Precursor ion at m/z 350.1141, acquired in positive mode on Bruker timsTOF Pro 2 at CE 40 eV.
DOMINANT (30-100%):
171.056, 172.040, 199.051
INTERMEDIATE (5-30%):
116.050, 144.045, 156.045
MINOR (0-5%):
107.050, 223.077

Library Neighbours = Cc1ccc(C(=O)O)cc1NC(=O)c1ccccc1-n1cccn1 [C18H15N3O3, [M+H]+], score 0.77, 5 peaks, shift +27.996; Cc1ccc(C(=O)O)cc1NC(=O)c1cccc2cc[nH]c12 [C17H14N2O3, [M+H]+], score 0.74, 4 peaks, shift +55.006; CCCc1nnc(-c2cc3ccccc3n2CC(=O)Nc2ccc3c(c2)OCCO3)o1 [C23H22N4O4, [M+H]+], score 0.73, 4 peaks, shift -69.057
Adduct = [M+H]+
Neutral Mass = 349.1063
Candidate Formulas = C12H21ClN5O3P (-0.7 ppm), C19H15N3O4 (+1.6 ppm), C15H19F3NO3P (+3.9 ppm), C15H11N9O2 (+9.3 ppm); 87 CHNOPSFCl formulas within 10 ppm
Formula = C19H15N3O4
Fragments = 223.077 C15H11O2+; 172.040 C10H6NO2+; 156.045 C10H6NO+; 144.045 C9H6NO+; 116.050 C8H6N+; 107.050 C7H7O+
Smiles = Cc1nonc1NC(=O)c1oc2ccccc2c1COc1ccccc1
